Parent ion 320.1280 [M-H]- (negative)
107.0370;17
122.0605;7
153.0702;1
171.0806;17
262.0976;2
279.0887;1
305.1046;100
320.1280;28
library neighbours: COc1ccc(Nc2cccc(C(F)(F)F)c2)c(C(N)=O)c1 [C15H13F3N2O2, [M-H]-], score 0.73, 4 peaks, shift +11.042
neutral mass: 321.1365
formula: C20H19NO3
fragments: 305.1046 C19H15NO3-; 171.0806 C12H11O-; 122.0605 C7H8NO-; 107.0370 C6H5NO-
rdbe: 12
groups: amide, methoxy, benzene ring, furan
name: 2-ethyl-N-(4-methoxyphenyl)-5-phenyl-3-furamide
smiles: CCc1oc(-c2ccccc2)cc1C(=O)Nc1ccc(OC)cc1
instrument: Orbitrap ID-X
collision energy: NCE 30%
